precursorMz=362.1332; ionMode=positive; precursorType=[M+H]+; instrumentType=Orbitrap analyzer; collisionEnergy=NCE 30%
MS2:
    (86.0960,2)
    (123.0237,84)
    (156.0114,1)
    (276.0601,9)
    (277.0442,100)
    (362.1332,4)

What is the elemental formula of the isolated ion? C18H21FN3O2S+
Label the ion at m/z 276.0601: C13H11FN3OS+
Which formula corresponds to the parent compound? C18H20FN3O2S
Present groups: amide, benzene ring, thiazole, aryl fluoride
Can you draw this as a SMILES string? O=C(CCc1csc(NC(=O)c2ccc(F)cc2)n1)NC1CCCC1
